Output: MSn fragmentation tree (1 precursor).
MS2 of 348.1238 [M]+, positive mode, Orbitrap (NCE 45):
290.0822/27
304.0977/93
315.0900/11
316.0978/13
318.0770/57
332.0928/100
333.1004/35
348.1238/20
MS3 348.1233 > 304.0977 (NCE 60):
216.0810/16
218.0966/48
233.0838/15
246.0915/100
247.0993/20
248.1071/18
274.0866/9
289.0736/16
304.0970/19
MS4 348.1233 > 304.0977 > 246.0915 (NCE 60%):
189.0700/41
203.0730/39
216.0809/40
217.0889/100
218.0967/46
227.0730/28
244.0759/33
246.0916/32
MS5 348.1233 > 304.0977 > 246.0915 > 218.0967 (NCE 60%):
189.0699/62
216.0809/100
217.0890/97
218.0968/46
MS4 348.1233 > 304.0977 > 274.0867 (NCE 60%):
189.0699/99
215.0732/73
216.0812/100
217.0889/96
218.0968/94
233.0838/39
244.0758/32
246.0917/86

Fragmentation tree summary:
C21H18NO4+ -(C2H4O)-> C19H14NO3+ -(C2H2O2)-> C17H12NO+ -(CO)-> C16H12N+
C21H18NO4+ -(C2H4O)-> C19H14NO3+ -(CH2O)-> C18H12NO2+
Formula	C21H18NO4+
Class	Quaternary benzophenanthridine alkaloids
Smiles	COc1ccc2c(c[n+](C)c3c4cc5c(cc4ccc23)OCO5)c1OC
Name	chelerythrine
Reported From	Sanguinaria canadensis, Eschscholzia californica, among others
